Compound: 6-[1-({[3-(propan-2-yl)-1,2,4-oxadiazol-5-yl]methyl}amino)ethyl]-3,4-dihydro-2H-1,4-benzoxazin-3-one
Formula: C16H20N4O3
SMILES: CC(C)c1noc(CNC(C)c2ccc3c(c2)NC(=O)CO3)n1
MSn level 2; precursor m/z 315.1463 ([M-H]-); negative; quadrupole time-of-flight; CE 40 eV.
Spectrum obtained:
98.0363[33] "C3H4N3O-"
144.0452[31] "C9H6NO-"
146.0612[123] "C9H8NO-"
147.0681[85]
148.0766[188] "C9H10NO-"
161.0718[26] "C9H9N2O-"
174.0564[448] "C10H8NO2-"
175.0664[1000]
189.0671[22] "C10H9N2O2-"
203.0827[469] "C11H11N2O2-"
